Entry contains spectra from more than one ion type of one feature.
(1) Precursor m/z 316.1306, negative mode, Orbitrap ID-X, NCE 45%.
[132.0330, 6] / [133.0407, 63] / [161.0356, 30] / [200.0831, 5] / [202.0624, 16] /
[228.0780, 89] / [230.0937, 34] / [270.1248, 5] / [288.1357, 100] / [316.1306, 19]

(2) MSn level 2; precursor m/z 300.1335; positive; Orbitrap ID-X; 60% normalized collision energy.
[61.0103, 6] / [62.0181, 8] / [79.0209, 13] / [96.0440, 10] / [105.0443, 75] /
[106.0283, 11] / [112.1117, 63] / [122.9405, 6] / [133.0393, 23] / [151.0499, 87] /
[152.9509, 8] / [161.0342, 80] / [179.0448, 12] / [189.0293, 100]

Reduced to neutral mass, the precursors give 317.1379 from 316.1306 as [M-H]-; 317.1368 from 300.1335 as [M+H-H2O]+.
{"formula": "C16H19N3O4", "fragments": "from the [M+H-H2O]+ precursor, 189.0293 C9H5N2O3+, 161.0342 C8H5N2O2+, 133.0393 C7H5N2O+, 112.1117 C7H14N+, 96.0440 C5H6NO+", "smiles": "CC(C)(O)C1CCCN1C(=O)c1ccc2[nH]c(=O)c(=O)[nH]c2c1"}
